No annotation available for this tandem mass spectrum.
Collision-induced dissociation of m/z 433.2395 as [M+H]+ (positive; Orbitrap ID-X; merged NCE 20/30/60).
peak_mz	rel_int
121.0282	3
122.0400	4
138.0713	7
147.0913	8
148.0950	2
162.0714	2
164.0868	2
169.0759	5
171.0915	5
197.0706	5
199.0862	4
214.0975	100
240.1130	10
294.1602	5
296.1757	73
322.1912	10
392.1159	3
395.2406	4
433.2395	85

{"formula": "C26H29FN4O", "groups": "amide; aniline nitrogen; benzene ring; pyridine; piperazine; aryl fluoride", "smiles": "Fc1ccccc1N1CCN(c2nccc3ccc(C(=O)NC4CCCCC4)cc23)CC1"}
